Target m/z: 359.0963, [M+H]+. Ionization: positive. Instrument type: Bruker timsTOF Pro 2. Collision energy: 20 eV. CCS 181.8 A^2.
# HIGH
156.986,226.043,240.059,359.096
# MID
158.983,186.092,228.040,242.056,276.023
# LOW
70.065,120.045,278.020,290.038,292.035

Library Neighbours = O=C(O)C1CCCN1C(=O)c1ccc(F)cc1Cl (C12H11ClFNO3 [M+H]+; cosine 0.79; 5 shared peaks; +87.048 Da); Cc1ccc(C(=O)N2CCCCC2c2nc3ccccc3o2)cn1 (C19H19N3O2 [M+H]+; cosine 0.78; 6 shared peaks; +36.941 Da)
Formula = C19H16ClFN2O2
Fragments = 240.059 C12H12ClFNO+, 226.043 C11H10ClFNO+, 156.986 C7H3ClFO+, 70.065 C4H8N+
Smiles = O=C(c1ccc(Cl)cc1F)N1CCCCC1c1nc2ccccc2o1
